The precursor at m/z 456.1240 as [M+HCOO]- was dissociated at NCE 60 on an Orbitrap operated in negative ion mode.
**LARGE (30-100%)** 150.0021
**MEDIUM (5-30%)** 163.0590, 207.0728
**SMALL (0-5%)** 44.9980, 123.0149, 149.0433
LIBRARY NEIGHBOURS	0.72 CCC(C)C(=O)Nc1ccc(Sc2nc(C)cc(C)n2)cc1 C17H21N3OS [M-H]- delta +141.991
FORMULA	C21H21N3O4S
FRAGMENTS	207.0728 C11H13NOS-; 150.0021 C7H4NOS-; 123.0149 C6H5NS-; 44.9980 CHO2-
SMILES	CCCCC(=O)Nc1ccc(SCc2nnc(-c3ccc4c(c3)OCO4)o2)cc1
NAME	N-[4-({[5-(2H-1,3-BENZODIOXOL-5-YL)-1,3,4-OXADIAZOL-2-YL]METHYL}SULFANYL)PHENYL]PENTANAMIDE
